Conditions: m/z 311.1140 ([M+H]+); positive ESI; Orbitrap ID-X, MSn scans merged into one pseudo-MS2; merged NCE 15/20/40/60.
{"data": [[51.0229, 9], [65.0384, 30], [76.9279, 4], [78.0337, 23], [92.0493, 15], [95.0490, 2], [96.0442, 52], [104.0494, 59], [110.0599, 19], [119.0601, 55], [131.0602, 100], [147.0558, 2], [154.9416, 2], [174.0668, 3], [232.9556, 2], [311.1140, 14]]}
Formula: C16H14N4O3
Smiles: O=C(NCc1cnn2ccccc12)Nc1ccc2c(c1)OCO2
